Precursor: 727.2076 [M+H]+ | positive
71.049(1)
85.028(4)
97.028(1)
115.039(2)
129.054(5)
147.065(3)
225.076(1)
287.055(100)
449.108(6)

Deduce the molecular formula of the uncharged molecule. C32H38O19
Parent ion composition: C32H39O19+
Anyone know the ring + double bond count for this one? 14
Biosynthetic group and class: Shikimates and Phenylpropanoids; Flavonoids
Assigned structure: CC1OC(OCC2OC(Oc3c(-c4ccc(O)cc4)oc4cc(O)cc(O)c4c3=O)C(OC3OCC(O)C(O)C3O)C(O)C2O)C(O)C(O)C1O
Q: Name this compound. Camelliaside B
Producer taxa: Vicia faba, Phaseolus vulgaris and 1 more
Instrument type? Orbitrap ID-X
Energy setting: NCE 20%
